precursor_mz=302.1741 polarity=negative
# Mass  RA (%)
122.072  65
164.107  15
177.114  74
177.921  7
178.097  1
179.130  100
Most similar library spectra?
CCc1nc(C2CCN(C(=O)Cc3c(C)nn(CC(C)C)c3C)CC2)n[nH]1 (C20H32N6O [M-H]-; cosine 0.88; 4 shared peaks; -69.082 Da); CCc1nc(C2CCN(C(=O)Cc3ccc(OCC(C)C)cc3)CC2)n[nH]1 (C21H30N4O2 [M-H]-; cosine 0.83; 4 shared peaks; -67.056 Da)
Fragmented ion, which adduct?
[M-H]-
Formula:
C14H21N7O
Peak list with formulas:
179.130 C9H15N4-, 177.114 C9H13N4-, 122.072 C6H8N3-
Substructure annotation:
amide; piperidine
Molecular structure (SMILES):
CCc1nc(C2CCN(C(=O)c3cnnn3CC)CC2)n[nH]1
Which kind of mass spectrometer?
Bruker timsTOF Pro 2
Which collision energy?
40 eV
Collision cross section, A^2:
187.1
